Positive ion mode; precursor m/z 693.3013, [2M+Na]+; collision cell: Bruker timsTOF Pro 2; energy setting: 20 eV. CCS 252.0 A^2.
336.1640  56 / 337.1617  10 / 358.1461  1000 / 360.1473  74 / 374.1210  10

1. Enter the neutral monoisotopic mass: 335.1555
2. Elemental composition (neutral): C18H25NO3S
